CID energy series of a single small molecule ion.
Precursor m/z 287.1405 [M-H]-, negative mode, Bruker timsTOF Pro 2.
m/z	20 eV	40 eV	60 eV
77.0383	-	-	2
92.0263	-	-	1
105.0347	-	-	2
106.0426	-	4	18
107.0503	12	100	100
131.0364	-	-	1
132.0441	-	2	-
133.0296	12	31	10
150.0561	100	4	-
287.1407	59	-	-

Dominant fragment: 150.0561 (C8H8NO2-) at low energy, 107.0503 (C7H7O-) at high energy.
Deduce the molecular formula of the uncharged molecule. C16H20N2O3
Give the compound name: 2-(2-hydroxyphenyl)-N-[1-(2-methylcyclopropyl)-5-oxopyrrolidin-3-yl]acetamide
Proposed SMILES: CC1CC1N1CC(NC(=O)Cc2ccccc2O)CC1=O
